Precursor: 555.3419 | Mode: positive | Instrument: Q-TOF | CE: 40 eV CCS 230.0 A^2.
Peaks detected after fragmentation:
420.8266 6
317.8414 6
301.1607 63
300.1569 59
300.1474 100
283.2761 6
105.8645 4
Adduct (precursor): [2M+H]+. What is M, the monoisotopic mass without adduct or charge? 277.1678. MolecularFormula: C16H23NO3. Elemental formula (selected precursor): C32H47N2O6+.
